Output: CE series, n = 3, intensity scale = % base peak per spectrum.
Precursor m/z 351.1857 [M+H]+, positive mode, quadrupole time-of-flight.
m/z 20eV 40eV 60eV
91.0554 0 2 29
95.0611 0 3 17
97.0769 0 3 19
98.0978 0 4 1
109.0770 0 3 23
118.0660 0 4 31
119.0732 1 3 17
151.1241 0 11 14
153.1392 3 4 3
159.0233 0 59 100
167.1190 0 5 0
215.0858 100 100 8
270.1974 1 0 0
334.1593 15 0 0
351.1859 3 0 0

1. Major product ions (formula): 334.1593 C17H24N3O2S+, 151.1241 C9H15N2+, 119.0732 C8H9N+, 118.0660 C8H8N+, 109.0770 C6H9N2+, 97.0769 C5H9N2+, 95.0611 C5H7N2+, 91.0554 C7H7+
2. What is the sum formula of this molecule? C17H26N4O2S
3. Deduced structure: Cc1nn(CC(C)C)c(C)c1S(=O)(=O)NCC(N)c1ccccc1
